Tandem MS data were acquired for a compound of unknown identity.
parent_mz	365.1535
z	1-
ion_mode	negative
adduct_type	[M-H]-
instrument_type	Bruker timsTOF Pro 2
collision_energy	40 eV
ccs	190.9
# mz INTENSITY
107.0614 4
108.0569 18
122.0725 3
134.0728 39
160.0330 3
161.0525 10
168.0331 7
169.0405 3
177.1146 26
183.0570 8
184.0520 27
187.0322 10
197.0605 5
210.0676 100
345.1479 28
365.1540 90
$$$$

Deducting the [M-H]- adduct from the precursor gives 365.1535 + 1.0073 = 366.1608 Da.
formula_candidates=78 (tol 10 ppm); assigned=C19H19FN6O; error=+0.9 ppm; rdbe=13
The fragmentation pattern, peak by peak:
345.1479 C19H17N6O-, loss of hydrogen fluoride (FH)
210.0676 C12H8N3O-, loss of C7H10FN3
184.0520 C10H6N3O-, loss of C9H12FN3
177.1146 C9H13N4-, loss of C10H5FN2O
134.0728 C7H8N3-, loss of C12H10FN3O
Conclusion: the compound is Fc1ccccc1-c1n[nH]cc1C(=O)N1CCN(c2ccnc(C)n2)CC1, formula C19H19FN6O.
